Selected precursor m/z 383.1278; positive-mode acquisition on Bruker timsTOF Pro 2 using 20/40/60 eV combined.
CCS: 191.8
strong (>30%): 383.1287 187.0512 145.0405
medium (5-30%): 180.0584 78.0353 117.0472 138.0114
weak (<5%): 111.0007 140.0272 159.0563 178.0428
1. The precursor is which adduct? [M+H]+
2. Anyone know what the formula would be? C20H19ClN4O2
3. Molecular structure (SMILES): Cc1onc(-c2ccccn2)c1C(=O)NC1CCN(c2cccc(Cl)c2)C1
